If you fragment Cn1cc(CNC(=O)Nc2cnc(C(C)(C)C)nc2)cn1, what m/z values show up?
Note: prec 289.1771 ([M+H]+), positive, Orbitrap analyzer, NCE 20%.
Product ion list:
m/z;I (%)
95.0604;40
112.0869;24
152.1183;8
178.0977;100
289.1776;83
